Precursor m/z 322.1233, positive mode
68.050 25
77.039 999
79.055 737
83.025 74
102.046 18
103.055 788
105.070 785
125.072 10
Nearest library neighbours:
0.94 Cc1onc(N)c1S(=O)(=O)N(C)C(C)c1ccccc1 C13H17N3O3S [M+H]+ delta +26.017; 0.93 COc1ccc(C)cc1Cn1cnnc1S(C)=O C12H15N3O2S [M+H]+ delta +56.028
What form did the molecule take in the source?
[M+H]+
Molecular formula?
C15H19N3O3S
Which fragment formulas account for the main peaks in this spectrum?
105.070 C8H9+; 103.055 C8H7+; 83.025 C3H3N2O+; 79.055 C6H7+; 77.039 C6H5+
Diagnostic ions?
77.039 = phenyl
Putative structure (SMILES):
CCc1ccccc1S(=O)(=O)N1CCC(c2nc(C)no2)C1
Instrument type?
Bruker timsTOF Pro 2
Collision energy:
60 eV
CCS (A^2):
169.7
